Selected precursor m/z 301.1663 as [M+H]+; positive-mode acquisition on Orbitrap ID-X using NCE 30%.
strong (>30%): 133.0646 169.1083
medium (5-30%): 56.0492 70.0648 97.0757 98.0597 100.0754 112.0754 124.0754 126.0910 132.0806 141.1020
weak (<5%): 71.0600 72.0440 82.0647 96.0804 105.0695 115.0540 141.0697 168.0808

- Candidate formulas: C9H20N10S (-1.0 ppm), C16H20N4O2 (+1.3 ppm), C11H23F3N4S (-1.8 ppm), C11H21ClN8 (+4.2 ppm); 13 CHNOPSFCl formulas within 5 ppm
- What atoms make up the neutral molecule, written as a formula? C16H20N4O2
- Top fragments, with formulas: 169.1083 C7H13N4O+, 133.0646 C9H9O+, 100.0754 C5H10NO+
- Substructure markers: 100.0754 = methylene-morpholinium
- Elucidated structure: OC1c2ccccc2CC1n1cc(CN2CCOCC2)nn1
